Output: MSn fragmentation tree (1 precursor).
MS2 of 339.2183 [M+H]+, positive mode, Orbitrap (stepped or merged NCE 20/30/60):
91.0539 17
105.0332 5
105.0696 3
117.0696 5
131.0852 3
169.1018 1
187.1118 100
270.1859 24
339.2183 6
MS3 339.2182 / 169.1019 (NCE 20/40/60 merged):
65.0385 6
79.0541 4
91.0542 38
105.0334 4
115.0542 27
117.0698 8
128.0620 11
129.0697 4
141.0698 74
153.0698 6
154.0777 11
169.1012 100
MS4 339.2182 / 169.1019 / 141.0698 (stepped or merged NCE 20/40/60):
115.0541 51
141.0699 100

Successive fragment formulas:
C20H27N4O+, minus C7H14N4O gives C13H13+, minus C2H4 gives C11H9+
1. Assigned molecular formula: C20H26N4O
2. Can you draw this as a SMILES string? O=C(c1ccc(C2CCCCC2)cc1)N1CCCC(n2ccnn2)C1
